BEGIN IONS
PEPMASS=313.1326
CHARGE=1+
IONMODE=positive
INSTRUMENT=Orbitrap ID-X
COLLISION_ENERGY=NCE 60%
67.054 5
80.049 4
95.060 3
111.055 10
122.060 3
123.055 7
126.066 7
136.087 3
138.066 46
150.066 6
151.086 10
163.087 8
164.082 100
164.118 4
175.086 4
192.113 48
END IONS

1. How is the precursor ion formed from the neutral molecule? [M+H]+
2. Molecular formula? C13H20N4O3S
3. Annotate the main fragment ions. 192.113 C10H14N3O+; 164.082 C8H10N3O+; 151.086 C8H11N2O+; 138.066 C6H8N3O+; 111.055 C5H7N2O+
4. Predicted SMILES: Cn1ccnc(N2CCCC(NS(=O)(=O)C3CC3)C2)c1=O
5. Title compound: N-[1-(4-methyl-3-oxo-3,4-dihydropyrazin-2-yl)piperidin-3-yl]cyclopropanesulfonamide
